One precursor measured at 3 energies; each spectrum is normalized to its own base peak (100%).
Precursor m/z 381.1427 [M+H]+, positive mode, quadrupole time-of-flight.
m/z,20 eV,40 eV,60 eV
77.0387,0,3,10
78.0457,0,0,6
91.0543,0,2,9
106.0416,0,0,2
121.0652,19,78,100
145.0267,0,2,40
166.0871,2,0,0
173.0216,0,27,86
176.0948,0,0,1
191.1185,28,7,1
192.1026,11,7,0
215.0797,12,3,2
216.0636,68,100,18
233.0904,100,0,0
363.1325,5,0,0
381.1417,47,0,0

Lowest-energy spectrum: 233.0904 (C10H12F3N2O+) on top. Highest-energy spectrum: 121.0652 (C8H9O+) on top.
1. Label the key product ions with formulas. 233.0904 C10H12F3N2O+, 216.0636 C10H9F3NO+, 215.0797 C10H10F3N2+, 173.0216 C8H4F3O+, 145.0267 C7H4F3+, 121.0652 C8H9O+
2. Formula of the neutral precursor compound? C19H19F3N2O3
3. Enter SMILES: COc1ccc(CC(=O)NCCNC(=O)c2ccc(C(F)(F)F)cc2)cc1
